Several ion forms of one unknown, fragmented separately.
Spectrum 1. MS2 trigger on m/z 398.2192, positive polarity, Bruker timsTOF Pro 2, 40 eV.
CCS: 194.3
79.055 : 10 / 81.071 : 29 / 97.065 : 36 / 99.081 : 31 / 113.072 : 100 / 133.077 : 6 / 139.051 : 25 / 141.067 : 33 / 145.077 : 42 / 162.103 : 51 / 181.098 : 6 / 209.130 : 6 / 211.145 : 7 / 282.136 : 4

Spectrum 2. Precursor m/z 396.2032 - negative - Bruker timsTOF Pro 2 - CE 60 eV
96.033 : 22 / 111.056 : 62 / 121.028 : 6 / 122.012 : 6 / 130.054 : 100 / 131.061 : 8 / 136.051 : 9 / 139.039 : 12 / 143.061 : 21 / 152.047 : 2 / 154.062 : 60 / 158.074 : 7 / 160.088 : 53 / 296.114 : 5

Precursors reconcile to 397.2119 from 398.2192 as [M+H]+, 397.2105 from 396.2032 as [M-H]-.
1. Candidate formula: C21H27N5O3
2. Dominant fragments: from the [M-H]- precursor, 160.088 C9H10N3-; 154.062 C6H8N3O2-; 143.061 C9H7N2-; 130.054 C8H6N2-; 111.056 C5H7N2O-
3. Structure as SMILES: Cc1nn(C)c(OCC2CCCCO2)c1C(=O)NCCc1ccc2cn[nH]c2c1
